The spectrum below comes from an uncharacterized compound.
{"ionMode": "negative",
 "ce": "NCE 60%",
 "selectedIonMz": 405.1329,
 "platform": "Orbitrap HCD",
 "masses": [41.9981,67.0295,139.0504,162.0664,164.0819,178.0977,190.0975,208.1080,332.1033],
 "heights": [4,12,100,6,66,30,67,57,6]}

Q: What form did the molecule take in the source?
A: [M-H]-
Q: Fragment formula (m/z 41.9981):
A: CNO-
Q: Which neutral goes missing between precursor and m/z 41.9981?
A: C18H22ClN3O3
Q: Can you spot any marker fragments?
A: 41.9981 = cyanate
Q: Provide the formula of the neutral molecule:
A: C19H23ClN4O4
Q: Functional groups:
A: amide, methoxy, benzene ring, morpholine, pyrimidine, aryl chloride
Q: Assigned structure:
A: CCc1cc(=O)n(CC(=O)Nc2ccc(OC)c(Cl)c2)c(N2CCOCC2)n1
Q: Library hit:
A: N-(3-CHLORO-4-METHOXYPHENYL)-2-[4-ETHYL-2-(MORPHOLIN-4-YL)-6-OXO-1,6-DIHYDROPYRIMIDIN-1-YL]ACETAMIDE
